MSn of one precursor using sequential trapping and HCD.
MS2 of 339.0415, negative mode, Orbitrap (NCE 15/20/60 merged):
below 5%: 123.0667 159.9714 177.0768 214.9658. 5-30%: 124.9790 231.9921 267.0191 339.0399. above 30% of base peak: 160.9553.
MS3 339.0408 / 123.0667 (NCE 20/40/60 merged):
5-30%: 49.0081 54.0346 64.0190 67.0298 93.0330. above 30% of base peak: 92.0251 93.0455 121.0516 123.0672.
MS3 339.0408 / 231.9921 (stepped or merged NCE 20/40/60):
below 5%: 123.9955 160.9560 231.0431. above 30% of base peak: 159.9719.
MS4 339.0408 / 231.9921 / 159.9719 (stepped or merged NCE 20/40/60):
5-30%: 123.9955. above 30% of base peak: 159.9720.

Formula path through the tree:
C14H13Cl2N4O2-, minus C9H6Cl2O2 gives C5H7N4-
ADDUCT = [M-H]-
FORMULA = C14H14Cl2N4O2
NAME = 2-(2,5-dichlorophenoxy)-N'-[(E)-(1-methyl-1H-pyrazol-5-yl)methylidene]propanehydrazide
SMILES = CC(Oc1cc(Cl)ccc1Cl)C(=O)NN=Cc1ccnn1C
